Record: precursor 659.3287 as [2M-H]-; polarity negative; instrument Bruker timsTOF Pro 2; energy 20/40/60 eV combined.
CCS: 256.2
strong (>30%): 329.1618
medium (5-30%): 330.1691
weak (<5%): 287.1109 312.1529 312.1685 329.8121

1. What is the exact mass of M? 330.1692
2. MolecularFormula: C17H22N4O3
3. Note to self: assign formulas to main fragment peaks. 329.1618 C17H21N4O3-
